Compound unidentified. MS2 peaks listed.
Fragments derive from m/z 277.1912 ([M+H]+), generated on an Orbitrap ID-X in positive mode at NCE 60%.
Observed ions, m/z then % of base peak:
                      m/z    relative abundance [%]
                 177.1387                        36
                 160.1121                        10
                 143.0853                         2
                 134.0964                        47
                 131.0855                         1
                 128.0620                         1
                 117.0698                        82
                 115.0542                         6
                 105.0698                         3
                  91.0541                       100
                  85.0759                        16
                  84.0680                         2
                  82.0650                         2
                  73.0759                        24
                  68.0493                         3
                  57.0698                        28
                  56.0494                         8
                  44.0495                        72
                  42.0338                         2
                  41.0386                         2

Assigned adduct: [M+H]+. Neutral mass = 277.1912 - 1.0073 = 276.1839 Da.
Formula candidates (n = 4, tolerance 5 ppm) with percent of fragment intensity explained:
C16H24N2O2 +0.5 ppm, 100%
C9H24N8S -2.0 ppm, 35%
C13H25FN2O3 -3.6 ppm, 35%
C11H25ClN6 +3.6 ppm, 35%
Flag: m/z 177.1387 has no C9H24N8S-derived formula; C16H24N2O2 gives C11H17N2+.
best_formula=C16H24N2O2 ppm_error=+0.5 rdbe=6
Fragment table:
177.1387 C11H17N2+, loss of C5H8O2 (Boc group as isobutene + CO2)
134.0964 C9H12N+, loss of C7H13NO2
117.0698 C9H9+, loss of C7H16N2O2
91.0541 C7H7+, loss of C9H18N2O2; benzyl/tropylium
73.0759 C3H9N2+, loss of C13H16O2
57.0698 C4H9+, loss of C12H16N2O2; butyl cation
44.0495 C2H6N+, loss of C14H19NO2
The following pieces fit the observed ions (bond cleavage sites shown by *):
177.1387 *N1CCNCC1Cc1ccccc1
134.0964 *NCC(*)Cc1ccccc1
117.0698 *CC(*)Cc1ccccc1
91.0541 *Cc1ccccc1
The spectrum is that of (S)-1-Boc-2-benzylpiperazine, C16H24N2O2, SMILES CC(C)(C)OC(=O)N1CCNCC1Cc1ccccc1.
